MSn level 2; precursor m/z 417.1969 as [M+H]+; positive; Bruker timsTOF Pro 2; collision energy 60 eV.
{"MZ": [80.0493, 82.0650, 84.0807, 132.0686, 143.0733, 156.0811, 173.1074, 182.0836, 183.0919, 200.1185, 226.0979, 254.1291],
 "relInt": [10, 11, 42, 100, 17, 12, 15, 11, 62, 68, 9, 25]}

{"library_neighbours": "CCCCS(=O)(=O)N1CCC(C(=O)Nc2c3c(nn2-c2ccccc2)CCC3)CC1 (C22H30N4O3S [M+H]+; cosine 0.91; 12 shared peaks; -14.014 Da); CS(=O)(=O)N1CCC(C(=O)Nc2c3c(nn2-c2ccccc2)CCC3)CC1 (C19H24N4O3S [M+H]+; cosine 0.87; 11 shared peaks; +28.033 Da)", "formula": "C21H28N4O3S", "diagnostic_ions": "84.0807 = tetrahydropyridinium (piperidine type)", "smiles": "CCCS(=O)(=O)N1CCC(C(=O)Nc2c3c(nn2-c2ccccc2)CCC3)CC1", "name": "N-{2-phenyl-2H,4H,5H,6H-cyclopenta[c]pyrazol-3-yl}-1-(propane-1-sulfonyl)piperidine-4-carboxamide"}
